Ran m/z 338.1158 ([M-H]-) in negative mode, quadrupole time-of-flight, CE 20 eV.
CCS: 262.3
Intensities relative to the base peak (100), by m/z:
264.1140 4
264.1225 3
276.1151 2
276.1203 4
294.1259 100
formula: C17H22ClNO4
fragments: 294.1259 C16H21ClNO2-; 264.1140 C15H19ClNO-
smiles: CCC1OCCC1C(=O)NC(CC)(C(=O)O)c1ccc(Cl)cc1
